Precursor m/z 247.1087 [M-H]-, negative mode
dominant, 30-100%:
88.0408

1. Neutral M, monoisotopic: 248.1161
2. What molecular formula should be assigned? C13H16N2O3
3. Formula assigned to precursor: C13H15N2O3-
4. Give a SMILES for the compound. O=C(O)CCNC(=O)NC1Cc2ccccc2C1
5. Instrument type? Bruker timsTOF Pro 2
6. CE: 40 eV
7. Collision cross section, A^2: 162.3
